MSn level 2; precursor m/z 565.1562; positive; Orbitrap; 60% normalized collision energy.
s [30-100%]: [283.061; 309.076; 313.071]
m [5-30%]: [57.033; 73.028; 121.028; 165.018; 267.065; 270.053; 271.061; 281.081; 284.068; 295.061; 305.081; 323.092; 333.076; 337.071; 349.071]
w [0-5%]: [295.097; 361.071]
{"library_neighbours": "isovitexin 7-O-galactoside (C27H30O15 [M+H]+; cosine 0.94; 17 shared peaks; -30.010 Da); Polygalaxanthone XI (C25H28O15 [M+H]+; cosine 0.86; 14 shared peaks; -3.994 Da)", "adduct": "[M+H]+", "neutral_mass": "564.1479", "candidate_formulas": "C26H28O14 (+1.8 ppm), C29H24N8OS2 (-4.5 ppm), C33H21N6O2P (+4.5 ppm); 388 CHNOPSFCl formulas within 5 ppm", "formula": "C26H28O14", "rdbe": "13", "class": "Phenylpropanoids and polyketides > Flavonoids > Flavonoid glycosides", "name": "Isovitexin 2''-O-arabinoside", "smiles": "OCC1OC(c2c(O)cc3oc(-c4ccc(O)cc4)cc(=O)c3c2O)C(OC2OCC(O)C(O)C2O)C(O)C1O"}
